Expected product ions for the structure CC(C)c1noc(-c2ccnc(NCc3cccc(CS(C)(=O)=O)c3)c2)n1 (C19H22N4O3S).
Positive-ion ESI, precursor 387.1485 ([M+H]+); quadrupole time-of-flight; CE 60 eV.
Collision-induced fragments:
77.039,5;78.047,28;103.055,37;104.063,100;118.041,3;119.050,9;145.077,3;146.036,6;195.092,6;196.100,5;265.109,5
Collision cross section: 195.7
